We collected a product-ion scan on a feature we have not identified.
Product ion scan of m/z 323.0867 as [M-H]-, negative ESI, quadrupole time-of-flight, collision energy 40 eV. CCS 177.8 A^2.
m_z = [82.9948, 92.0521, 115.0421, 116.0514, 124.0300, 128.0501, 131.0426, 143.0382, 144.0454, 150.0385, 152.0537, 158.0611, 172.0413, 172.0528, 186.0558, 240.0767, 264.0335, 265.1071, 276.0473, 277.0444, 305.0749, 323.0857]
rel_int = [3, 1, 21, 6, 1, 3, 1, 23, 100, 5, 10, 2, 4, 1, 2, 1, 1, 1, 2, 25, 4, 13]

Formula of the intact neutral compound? C18H16N2O2S. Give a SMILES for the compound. O=C(c1cc2ccccc2[nH]c1=O)N1CCCC1c1ccsc1.
